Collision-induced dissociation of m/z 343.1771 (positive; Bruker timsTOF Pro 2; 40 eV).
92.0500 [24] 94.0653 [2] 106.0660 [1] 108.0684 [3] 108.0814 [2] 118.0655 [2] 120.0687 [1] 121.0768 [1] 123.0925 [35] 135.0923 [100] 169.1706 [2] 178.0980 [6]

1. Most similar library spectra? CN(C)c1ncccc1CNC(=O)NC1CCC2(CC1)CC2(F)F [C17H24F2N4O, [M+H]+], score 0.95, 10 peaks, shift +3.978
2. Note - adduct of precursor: [M+H]+
3. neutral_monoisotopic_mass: 342.1692
4. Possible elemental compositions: C17H30Cl2F2 (+1.6 ppm), C18H22N4O3 (+1.8 ppm), C18H30O2S2 (+3.2 ppm), C12H24F2N4O5 (-4.8 ppm), C11H19FN10O2 (+6.4 ppm); 48 CHNOPSFCl formulas within 10 ppm
5. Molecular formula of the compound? C18H22N4O3
6. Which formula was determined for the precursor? C18H23N4O3+
7. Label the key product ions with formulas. 178.0980 C9H12N3O+; 135.0923 C8H11N2+; 123.0925 C7H11N2+; 92.0500 C6H6N+
8. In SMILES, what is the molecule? CN(C)c1ncccc1CNC(=O)NCC1COc2ccccc2O1
